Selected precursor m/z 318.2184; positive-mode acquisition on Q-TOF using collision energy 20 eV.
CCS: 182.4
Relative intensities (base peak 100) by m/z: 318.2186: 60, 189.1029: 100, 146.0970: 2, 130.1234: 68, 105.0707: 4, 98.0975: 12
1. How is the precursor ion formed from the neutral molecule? [M+H]+
2. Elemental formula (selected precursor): C18H28N3O2+
3. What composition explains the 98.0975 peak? C6H12N+
4. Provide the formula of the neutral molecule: C18H27N3O2
5. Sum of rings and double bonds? 7
6. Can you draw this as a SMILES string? COC1(C)CCN(C(=O)NCC2Cc3ccccc3CN2)CC1
